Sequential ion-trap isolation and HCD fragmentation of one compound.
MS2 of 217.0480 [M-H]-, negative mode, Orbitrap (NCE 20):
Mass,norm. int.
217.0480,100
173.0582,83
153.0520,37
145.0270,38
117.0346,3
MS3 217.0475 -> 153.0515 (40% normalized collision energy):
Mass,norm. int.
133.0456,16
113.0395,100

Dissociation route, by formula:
C10H8F3O2- -(CHFO2)-> C9H7F2-
Q: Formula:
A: C10H9F3O2
Q: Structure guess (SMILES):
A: C(Cc1ccc(C(F)(F)F)cc1)C(=O)O
